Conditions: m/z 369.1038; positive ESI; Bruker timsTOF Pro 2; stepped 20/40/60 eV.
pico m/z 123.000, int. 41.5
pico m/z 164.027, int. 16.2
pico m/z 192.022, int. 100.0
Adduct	[M+H]+
Candidate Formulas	C25H17ClO (-0.7 ppm), C8H23ClFN6O3PS (+0.7 ppm), C17H21ClN2O3S (+1.0 ppm), C8H20ClF2N6O4P (+6.8 ppm), C9H22ClFN4O6S (+8.9 ppm); 145 CHNOPSFCl formulas within 10 ppm
Formula	C17H21ClN2O3S
Fragments	192.022 C10H7ClNO+, 164.027 C9H7ClN+
Smiles	CCCN(C(=O)c1c(Cl)c2ccccc2n1C)C1CCS(=O)(=O)C1
